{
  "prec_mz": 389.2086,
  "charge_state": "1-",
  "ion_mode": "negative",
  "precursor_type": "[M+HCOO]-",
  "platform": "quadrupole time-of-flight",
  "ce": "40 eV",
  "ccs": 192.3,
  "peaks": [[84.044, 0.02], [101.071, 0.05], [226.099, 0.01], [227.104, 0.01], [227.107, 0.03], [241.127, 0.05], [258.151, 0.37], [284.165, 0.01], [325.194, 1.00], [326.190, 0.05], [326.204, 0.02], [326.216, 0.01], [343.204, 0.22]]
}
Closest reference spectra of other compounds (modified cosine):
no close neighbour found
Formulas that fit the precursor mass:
C20H28N2O3 (+1.2 ppm), C20H28F4 (-6.7 ppm), C15H26F2N6O (-9.4 ppm); 26 CHNOPSFCl formulas within 10 ppm
What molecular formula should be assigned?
C20H28N2O3
Determine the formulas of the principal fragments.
343.204 C20H27N2O3-, 325.194 C20H25N2O2-, 258.151 C16H20NO2-
Which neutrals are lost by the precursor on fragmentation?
CH2O2 (formic acid from the adduct) to 343.204
Can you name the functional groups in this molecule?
amide; methoxy; benzene ring
Structure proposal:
COc1cccc(CC2(C(=O)NCCCC(N)=O)CC3CCC2C3)c1
Name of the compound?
4-({2-[(3-methoxyphenyl)methyl]bicyclo[2.2.1]heptan-2-yl}formamido)butanamide
